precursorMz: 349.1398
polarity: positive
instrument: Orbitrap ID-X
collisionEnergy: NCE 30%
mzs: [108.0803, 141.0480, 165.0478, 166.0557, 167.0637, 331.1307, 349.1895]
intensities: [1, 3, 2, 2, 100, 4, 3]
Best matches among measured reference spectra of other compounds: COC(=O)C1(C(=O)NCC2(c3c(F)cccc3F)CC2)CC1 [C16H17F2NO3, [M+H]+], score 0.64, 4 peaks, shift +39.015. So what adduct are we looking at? [M+H]+. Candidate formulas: C17H26ClFO2S (-0.2 ppm), C13H17ClN10 (-0.3 ppm), C18H24N2OS2 (-1.4 ppm); 43 CHNOPSFCl formulas within 5 ppm. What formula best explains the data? C18H24N2OS2. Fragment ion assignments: 331.1307 C18H23N2S2+; 167.0637 C8H11N2S+. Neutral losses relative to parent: H2O (water) to 331.1307. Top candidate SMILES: Cc1cc(C)nc(SCC[S+]([O-])c2ccc(C(C)(C)C)cc2)n1.
